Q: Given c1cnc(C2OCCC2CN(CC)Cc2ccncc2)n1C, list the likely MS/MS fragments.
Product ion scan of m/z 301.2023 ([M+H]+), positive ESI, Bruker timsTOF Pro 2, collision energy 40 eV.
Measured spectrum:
> (92.0497) 661 C6H6N+
> (107.0609) 165 C6H7N2+
> (136.1001) 119 C8H12N2+
> (149.1081) 999 C9H13N2+
> (151.0869) 119 C8H11N2O+
> (165.1033) 250 C9H13N2O+
